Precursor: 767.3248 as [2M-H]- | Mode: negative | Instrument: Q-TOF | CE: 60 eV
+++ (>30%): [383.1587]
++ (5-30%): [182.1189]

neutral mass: 384.1661
formula: C19H23F3N2O3
fragments: 383.1587 C19H22F3N2O3-, 182.1189 C10H16NO2-
smiles: O=C(O)CCC1CCCN(C2CCN(c3ccc(C(F)(F)F)cc3)C2=O)C1
name: 3-(1-{2-oxo-1-[4-(trifluoromethyl)phenyl]pyrrolidin-3-yl}piperidin-3-yl)propanoic acid
